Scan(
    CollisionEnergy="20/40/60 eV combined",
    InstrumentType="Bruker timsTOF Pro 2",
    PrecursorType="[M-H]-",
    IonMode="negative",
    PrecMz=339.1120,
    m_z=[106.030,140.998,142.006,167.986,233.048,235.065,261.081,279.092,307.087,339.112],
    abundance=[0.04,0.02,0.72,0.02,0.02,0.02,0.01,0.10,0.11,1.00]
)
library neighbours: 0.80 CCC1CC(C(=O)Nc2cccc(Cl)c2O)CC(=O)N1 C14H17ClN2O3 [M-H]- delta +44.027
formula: C16H21ClN2O4
precursor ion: C16H20ClN2O4-
rdbe: 7
smiles: COC(=O)C(C)N1CCC(C(=O)Nc2cc(Cl)ccc2O)CC1
